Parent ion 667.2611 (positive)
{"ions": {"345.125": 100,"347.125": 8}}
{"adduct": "[2M+Na]+", "neutral_mass": "322.1351", "formula": "C16H22N2O3S", "instrument": "Bruker timsTOF Pro 2", "collision_energy": "20 eV", "ccs": "247.9"}
